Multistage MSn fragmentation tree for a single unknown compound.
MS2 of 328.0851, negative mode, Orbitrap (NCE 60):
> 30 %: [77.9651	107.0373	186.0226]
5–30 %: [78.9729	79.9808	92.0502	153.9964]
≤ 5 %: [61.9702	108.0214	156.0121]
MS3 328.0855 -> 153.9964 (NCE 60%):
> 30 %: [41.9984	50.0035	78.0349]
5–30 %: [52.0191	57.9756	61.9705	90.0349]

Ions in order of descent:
C14H18NO6S- -(C8H14O4)-> C6H4NO2S-
Determine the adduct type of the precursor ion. [M-H]-
Which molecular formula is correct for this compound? C14H19NO6S
SMILES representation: COc1ccccc1S(=O)(=O)NCC1(C(=O)O)CCOCC1
